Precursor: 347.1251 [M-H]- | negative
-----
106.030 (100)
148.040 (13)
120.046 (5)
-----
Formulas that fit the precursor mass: C17H20N2O6 (+0.7 ppm), C26H17F (+2.7 ppm), C18H18F6 (+3.2 ppm); 84 CHNOPSFCl formulas within 10 ppm
Elemental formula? C17H20N2O6
Key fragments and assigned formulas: 148.040 C8H6NO2-; 120.046 C7H6NO-; 106.030 C6H4NO-
Compound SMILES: O=C(O)CCN(C(=O)c1ccc2c(c1)OCC(=O)N2)C1CCOCC1
Instrument: Bruker timsTOF Pro 2
Which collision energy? 60 eV
Collision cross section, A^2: 186.1
